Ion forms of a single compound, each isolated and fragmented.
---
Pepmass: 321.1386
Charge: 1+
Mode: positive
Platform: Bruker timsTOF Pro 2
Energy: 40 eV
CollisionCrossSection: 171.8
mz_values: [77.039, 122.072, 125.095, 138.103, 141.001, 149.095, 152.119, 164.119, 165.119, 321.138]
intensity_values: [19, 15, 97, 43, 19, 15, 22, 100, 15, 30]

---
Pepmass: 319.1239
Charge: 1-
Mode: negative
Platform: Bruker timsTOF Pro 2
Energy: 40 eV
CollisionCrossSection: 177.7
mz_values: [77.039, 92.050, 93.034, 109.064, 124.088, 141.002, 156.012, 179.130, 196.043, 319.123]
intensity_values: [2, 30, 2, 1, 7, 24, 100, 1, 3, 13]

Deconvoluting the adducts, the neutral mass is 320.1313 from 321.1386 as [M+H]+, 320.1312 from 319.1239 as [M-H]-.
{"formula": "C15H20N4O2S", "fragments": "from the [M+H]+ precursor, 164.119 C9H14N3+; 152.119 C8H14N3+; 141.001 C6H5O2S+; 138.103 C7H12N3+; 77.039 C6H5+", "smiles": "CC(C)c1nnc2n1CC(NS(=O)(=O)c1ccccc1)CC2"}
